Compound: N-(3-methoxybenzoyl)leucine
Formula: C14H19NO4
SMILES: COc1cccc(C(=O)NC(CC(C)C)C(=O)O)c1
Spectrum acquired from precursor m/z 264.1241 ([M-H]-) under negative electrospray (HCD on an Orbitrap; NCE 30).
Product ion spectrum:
strong (above 30% of base peak)	220.1325 [C13H18NO2-]
medium (5-30%)	82.0654 [C5H8N-]	93.0337 [C6H5O-]	264.1221 [C14H18NO4-]
weak (below 5%)	121.0285 [C7H5O2-]	150.0548 [C8H8NO2-]	204.1014 [C12H14NO2-]
